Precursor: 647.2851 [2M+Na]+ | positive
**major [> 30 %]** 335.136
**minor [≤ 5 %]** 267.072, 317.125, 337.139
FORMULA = C18H20N2O3
INSTRUMENT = Bruker timsTOF Pro 2
COLLISION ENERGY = 60 eV
CCS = 251.9
